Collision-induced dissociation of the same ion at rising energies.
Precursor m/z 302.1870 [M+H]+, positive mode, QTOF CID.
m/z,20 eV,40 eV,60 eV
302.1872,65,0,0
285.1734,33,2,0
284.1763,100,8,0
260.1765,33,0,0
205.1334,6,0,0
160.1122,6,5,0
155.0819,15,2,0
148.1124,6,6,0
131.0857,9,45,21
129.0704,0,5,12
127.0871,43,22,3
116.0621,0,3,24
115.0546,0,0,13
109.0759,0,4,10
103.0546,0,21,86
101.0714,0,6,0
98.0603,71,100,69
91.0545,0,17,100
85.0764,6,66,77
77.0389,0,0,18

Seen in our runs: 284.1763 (C17H22N3O+) tops the low-energy scan, 91.0545 (C7H7+) tops the high-energy scan.
Which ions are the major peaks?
284.1763 C17H22N3O+, 260.1765 C15H22N3O+, 155.0819 C7H11N2O2+, 131.0857 C10H11+, 129.0704 C10H9+, 127.0871 C6H11N2O+, 116.0621 C9H8+, 115.0546 C9H7+
Give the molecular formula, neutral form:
C17H23N3O2
Resolved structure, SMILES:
O=C1CCN(CC(=O)NCC2(c3ccccc3)CC2)CCN1
